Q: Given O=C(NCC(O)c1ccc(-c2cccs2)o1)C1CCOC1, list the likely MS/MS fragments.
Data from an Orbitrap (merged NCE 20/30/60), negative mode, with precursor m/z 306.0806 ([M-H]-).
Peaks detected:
INTENSE (>30%) | 156.0663 [C7H10NO3-]
MODERATE (5-30%) | 126.0558 [C6H8NO2-], 108.0453 [C6H6NO-], 96.0455 [C5H6NO-], 41.9982 [CNO-]
FAINT (<5%) | 41.0030 [C2HO-], 306.0821, 138.0555 [C7H8NO2-], 149.0059 [C8H5OS-], 84.0087 [C3H2NO2-], 128.0711 [C6H10NO2-]
